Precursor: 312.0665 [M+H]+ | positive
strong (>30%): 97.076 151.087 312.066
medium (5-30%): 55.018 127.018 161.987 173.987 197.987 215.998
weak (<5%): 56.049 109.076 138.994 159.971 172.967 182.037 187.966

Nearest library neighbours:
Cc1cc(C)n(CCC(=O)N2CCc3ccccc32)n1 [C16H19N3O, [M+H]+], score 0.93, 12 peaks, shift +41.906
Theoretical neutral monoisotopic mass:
311.0592
Candidate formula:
C14H15Cl2N3O
Precursor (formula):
C14H16Cl2N3O+
Formula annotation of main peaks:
215.998 C9H8Cl2NO+; 161.987 C6H6Cl2N+; 151.087 C8H11N2O+; 97.076 C5H9N2+; 55.018 C3H3O+
Determine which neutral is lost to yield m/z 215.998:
C5H8N2
Give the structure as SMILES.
Cc1cc(C)n(CCC(=O)Nc2cc(Cl)cc(Cl)c2)n1
Which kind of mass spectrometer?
Orbitrap ID-X
Collision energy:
merged NCE 15/20/30/60
